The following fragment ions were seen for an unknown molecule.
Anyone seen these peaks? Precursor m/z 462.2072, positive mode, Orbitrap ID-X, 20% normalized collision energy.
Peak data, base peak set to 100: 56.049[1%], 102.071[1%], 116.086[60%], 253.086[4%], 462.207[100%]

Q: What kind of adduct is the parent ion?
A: [M+H]+
Q: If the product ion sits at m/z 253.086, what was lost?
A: C12H16FNO
Q: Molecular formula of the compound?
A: C28H28FNO4
Q: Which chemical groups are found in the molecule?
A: phenol; tertiary amine; benzene ring
Q: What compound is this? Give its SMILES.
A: c1(O)ccc2c(c1)C(C)=C(c1cccc(O)c1)C(c1ccc(OCCN3CC(CF)C3)cc1)O2
